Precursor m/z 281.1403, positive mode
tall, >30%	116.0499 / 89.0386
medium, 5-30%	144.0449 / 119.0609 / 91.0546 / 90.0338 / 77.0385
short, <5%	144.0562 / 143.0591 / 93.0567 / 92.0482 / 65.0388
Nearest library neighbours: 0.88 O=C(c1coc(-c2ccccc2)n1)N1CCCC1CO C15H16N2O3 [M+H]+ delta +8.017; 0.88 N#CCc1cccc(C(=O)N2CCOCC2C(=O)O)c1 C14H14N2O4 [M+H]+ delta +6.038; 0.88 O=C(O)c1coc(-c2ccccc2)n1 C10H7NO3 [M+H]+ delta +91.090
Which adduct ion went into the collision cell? [M+H]+
Which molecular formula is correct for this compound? C16H16N4O
Which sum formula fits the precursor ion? C16H17N4O+
Annotated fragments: 144.0449 C9H6NO+; 116.0499 C8H6N+; 90.0338 C6H4N+; 89.0386 C7H5+; 77.0385 C6H5+
Diagnostic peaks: 77.0385 = phenyl
Determine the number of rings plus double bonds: 11
Structure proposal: Cc1ccc(C(=O)Nc2[nH]nc(C3CC3)c2C)cc1C#N
MS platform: Bruker timsTOF Pro 2
Energy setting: 60 eV
CCS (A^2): 174.4
